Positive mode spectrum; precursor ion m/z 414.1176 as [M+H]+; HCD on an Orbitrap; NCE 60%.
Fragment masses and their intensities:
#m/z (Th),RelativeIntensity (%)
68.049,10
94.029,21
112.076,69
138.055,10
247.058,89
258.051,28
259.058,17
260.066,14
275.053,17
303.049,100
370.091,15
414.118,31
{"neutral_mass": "413.1086", "precursor_ion": "C25H20NO3S+", "fragments": "370.091 C23H16NO2S+; 68.049 C4H6N+", "formula": "C25H19NO3S", "rdbe": "17", "class": "Organoheterocyclic compounds > Benzothiophenes > Dibenzothiophenes", "smiles": "O=c1cc(N2CCOCC2)oc2c(-c3cccc4c3sc3ccccc34)cccc12"}
